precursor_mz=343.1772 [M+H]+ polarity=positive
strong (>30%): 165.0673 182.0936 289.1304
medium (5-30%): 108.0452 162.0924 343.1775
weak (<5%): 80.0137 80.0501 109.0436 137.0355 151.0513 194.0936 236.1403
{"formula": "C18H22N4O3", "fragments": "289.1304 C14H17N4O3+, 182.0936 C8H12N3O2+, 165.0673 C8H9N2O2+, 162.0924 C10H12NO+, 108.0452 C6H6NO+", "smiles": "Cc1c(C(=O)NCc2ccc(OCC3CC3)nc2)nn2c1OCCC2", "instrument": "Bruker timsTOF Pro 2", "collision_energy": "stepped 20/40/60 eV", "ccs": "193.7"}
